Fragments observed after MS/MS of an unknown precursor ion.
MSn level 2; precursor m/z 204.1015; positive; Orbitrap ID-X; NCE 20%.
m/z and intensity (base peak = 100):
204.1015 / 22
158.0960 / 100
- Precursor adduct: [M+H]+
- what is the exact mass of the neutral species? 203.0946
- Precursor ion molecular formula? C12H14NO2+
- Which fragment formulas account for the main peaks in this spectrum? 158.0960 C11H12N+
- Which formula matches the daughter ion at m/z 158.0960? C11H12N+
- Which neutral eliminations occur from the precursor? CH2O2 (formic acid (or H2O + CO)) to 158.0960
- Formula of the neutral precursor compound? C12H13NO2
- Sum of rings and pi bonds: 7
- Substructure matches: carboxylic acid; benzene ring; indole
- Best-matching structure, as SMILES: Cc1ccc2[nH]c(C)c(CC(=O)O)c2c1
